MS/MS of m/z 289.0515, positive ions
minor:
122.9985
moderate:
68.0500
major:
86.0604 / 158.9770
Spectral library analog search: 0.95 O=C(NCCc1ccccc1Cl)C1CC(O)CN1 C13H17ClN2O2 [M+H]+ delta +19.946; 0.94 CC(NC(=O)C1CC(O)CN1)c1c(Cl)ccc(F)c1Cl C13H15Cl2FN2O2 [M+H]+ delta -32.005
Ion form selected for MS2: [M+H]+
State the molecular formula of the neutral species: C12H14Cl2N2O2
For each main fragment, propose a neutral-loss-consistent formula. 158.9770 C7H5Cl2+; 86.0604 C4H8NO+; 68.0500 C4H6N+
Rings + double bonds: 6
Deduced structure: O=C(NCc1c(Cl)cccc1Cl)C1CC(O)CN1
Identity: (2S,4R)-N-[(2,6-dichlorophenyl)methyl]-4-hydroxypyrrolidine-2-carboxamide
Which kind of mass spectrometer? Bruker timsTOF Pro 2
CE: 40 eV
Collision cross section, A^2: 166.9
